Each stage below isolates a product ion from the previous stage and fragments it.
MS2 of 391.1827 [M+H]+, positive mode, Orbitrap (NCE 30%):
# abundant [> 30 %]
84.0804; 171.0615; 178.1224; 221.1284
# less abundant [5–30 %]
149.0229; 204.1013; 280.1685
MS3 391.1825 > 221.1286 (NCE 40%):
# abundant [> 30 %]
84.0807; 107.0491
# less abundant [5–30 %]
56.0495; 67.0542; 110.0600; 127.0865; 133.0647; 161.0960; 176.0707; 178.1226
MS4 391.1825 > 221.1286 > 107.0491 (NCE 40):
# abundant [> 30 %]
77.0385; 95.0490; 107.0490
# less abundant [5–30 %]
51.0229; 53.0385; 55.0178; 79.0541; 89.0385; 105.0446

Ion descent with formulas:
C21H25F2N2O3+ -(C9H8F2O)-> C12H17N2O2+ -(C5H10N2O)-> C7H7O+
Molecular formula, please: C21H24F2N2O3. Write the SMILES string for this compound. CC(NC(=O)N1CCC(c2ccc(O)cc2)CC1)c1cccc(OC(F)F)c1. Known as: N-{1-[3-(difluoromethoxy)phenyl]ethyl}-4-(4-hydroxyphenyl)piperidine-1-carboxamide.
